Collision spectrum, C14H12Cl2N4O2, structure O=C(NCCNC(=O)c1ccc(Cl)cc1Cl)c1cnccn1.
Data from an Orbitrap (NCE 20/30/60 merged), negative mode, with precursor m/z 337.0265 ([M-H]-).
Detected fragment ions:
41.9980 100 CNO-
122.0353 4 C5H4N3O-
144.9609 13 C6H3Cl2-
191.0564 68 C8H7N4O2-
337.0254 47 C14H11Cl2N4O2-
